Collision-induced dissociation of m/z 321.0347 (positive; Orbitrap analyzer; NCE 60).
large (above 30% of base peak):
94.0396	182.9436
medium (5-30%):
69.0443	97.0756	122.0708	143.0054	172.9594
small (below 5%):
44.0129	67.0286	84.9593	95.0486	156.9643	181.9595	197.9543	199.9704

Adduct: [M+H]+
Formula: C13H13BrN4O
Smiles: CCn1cc(C=NNC(=O)c2ccc(Br)cc2)cn1
Name: 4-bromo-N'-[(1-ethyl-1H-pyrazol-4-yl)methylene]benzohydrazide
